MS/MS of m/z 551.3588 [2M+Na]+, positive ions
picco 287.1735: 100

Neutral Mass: 264.1838
Formula: C15H24N2O2
Fragments: 287.1735 C15H24N2NaO2+
Instrument: Bruker timsTOF Pro 2
Collision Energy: stepped 20/40/60 eV
Ccs: 232.5
